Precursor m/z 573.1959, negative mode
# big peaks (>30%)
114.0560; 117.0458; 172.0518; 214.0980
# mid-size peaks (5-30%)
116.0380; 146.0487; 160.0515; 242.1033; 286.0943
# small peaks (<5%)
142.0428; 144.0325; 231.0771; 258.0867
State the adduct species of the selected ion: [2M-H]-. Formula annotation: C13H13N5O3. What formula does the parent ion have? C26H25N10O6-. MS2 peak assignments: 286.0943 C13H12N5O3-, 114.0560 C5H8NO2-. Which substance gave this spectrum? 1-[4-(1H-1,2,3,4-tetrazol-1-yl)benzoyl]pyrrolidine-3-carboxylic acid. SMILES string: O=C(O)C1CCN(C(=O)c2ccc(-n3cnnn3)cc2)C1. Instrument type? Bruker timsTOF Pro 2. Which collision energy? 60 eV. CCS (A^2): 225.1.
